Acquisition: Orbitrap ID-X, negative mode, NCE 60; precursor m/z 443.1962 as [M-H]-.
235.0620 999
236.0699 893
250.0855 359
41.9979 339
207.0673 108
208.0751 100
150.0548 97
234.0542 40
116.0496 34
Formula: C27H28N2O4
Precursor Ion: C27H27N2O4-
Smiles: [nH]1cc(C(CNC(=O)c2ccc(OC)cc2)c2ccc(OCC)c(OC)c2)c2ccccc12
